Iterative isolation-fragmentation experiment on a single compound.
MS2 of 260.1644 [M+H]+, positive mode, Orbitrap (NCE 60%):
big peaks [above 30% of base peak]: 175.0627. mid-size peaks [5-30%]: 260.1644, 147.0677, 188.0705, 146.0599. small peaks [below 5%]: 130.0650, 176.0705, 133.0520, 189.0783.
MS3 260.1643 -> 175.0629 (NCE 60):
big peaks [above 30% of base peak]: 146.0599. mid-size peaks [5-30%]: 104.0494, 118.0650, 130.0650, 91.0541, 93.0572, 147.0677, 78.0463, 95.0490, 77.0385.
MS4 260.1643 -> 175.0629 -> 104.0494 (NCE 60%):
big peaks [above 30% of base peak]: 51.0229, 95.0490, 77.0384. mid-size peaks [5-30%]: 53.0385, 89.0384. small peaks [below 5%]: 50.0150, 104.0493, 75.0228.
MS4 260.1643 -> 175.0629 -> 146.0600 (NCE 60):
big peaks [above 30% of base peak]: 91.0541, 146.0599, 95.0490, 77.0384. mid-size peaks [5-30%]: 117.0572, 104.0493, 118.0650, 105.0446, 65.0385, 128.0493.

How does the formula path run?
C16H22NO2+ -(C6H13)-> C10H9NO2+ -(CHO)-> C9H8NO+
formula	C16H21NO2
smiles	CCCCCCCc1[nH]c2ccccc2c(=O)c1O
name	2-HEPTYL-3-HYDROXY-4-QUINOLONE
main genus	Pseudomonas
